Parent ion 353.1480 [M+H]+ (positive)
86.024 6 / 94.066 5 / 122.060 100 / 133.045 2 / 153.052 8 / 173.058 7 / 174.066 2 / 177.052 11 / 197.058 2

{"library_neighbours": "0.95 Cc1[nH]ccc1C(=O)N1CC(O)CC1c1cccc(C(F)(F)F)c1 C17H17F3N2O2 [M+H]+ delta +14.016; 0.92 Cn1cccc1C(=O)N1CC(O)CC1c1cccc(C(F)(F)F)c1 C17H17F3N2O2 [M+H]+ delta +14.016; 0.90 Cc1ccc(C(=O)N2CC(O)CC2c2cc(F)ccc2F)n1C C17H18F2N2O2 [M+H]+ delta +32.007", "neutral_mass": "352.1399", "formula": "C18H19F3N2O2", "precursor_ion": "C18H20F3N2O2+", "fragments": "173.058 C9H8F3+; 122.060 C7H8NO+; 94.066 C6H8N+; 86.024 C3H4NO2+", "smiles": "Cc1ccc(C(=O)N2CC(O)CC2c2cccc(C(F)(F)F)c2)n1C", "instrument": "Bruker timsTOF Pro 2", "collision_energy": "40 eV", "ccs": "176.7"}
